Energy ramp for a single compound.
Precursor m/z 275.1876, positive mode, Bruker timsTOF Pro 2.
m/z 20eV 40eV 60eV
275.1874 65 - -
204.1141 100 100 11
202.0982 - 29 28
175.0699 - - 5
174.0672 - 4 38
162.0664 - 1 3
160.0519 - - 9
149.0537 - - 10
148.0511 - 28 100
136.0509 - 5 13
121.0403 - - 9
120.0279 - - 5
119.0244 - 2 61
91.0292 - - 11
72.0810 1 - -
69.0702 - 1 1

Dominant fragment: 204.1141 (C11H14N3O+) at low energy, 148.0511 (C7H6N3O+) at high energy.
Adduct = [M+H]+
Fragments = 204.1141 C11H14N3O+, 202.0982 C11H12N3O+, 174.0672 C9H8N3O+, 148.0511 C7H6N3O+, 136.0509 C6H6N3O+, 119.0244 C6H3N2O+, 91.0292 C5H3N2+
Formula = C15H22N4O
Smiles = O=C(Nc1ccc(N2CCCCC2)nc1)N1CCCC1
